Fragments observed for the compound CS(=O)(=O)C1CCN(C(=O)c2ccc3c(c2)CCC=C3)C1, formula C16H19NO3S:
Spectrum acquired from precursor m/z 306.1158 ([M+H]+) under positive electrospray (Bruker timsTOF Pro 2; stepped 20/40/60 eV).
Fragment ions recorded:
[306.116,6%]
[157.065,100%]
[129.069,20%]
[128.062,39%]
[127.055,15%]
Collision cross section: 171.2
